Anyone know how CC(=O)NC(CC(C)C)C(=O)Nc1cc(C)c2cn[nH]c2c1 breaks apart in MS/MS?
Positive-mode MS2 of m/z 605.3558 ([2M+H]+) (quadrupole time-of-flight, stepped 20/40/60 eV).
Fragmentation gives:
86.097/11, 128.107/10, 148.088/100, 156.102/2, 303.182/32
Collision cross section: 244.3
